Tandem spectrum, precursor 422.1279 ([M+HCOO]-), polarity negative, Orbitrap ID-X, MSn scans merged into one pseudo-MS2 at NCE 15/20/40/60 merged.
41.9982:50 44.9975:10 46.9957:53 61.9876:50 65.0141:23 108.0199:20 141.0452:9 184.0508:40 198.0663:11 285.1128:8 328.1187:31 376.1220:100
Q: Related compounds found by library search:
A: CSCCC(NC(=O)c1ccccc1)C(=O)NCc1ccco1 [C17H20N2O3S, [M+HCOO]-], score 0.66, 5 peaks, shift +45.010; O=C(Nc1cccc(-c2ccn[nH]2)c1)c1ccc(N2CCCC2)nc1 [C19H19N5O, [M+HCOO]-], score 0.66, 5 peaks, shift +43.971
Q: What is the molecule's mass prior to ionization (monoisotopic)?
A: 377.1310
Q: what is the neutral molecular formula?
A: C20H19N5OS
Q: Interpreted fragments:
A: 376.1220 C20H18N5OS-; 328.1187 C19H14N5O-; 285.1128 C18H13N4-; 46.9957 CH3S-
Q: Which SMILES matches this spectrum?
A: CSc1nn(Cc2ccccc2)c(N)c1-c1nc(-c2cccc(C)c2)no1
